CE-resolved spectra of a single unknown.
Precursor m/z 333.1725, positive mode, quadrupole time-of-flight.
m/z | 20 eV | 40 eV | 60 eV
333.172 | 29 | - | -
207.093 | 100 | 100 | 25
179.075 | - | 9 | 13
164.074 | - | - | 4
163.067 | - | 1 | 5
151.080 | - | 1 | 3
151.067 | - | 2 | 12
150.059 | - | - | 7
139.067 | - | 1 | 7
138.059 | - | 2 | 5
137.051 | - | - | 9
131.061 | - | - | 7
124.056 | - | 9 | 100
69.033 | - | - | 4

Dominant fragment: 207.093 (C11H12FN2O+) at low energy, 124.056 (C7H7FN+) at high energy.
Adduct	[M+H]+
Fragments	207.093 C11H12FN2O+; 179.075 C8H8FN4+; 151.067 C8H8FN2+; 124.056 C7H7FN+
Formula	C17H21FN4O2
Smiles	CC(C)(C)c1noc(CNc2cc(N3CCCC3=O)ccc2F)n1
Name	1-(3-{[(3-tert-butyl-1,2,4-oxadiazol-5-yl)methyl]amino}-4-fluorophenyl)pyrrolidin-2-one
